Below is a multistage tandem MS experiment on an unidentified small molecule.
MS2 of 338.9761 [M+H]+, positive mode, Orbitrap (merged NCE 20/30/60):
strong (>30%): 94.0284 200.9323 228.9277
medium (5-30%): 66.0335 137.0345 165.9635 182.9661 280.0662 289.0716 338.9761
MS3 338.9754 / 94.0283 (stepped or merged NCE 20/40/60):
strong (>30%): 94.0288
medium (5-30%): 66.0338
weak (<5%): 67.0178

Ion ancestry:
C14H9Cl2N2O2S+, minus C9H5Cl2NOS gives C5H4NO+
1. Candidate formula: C14H8Cl2N2O2S
2. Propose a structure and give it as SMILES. O=C(NN=Cc1ccoc1)c1sc2cccc(Cl)c2c1Cl
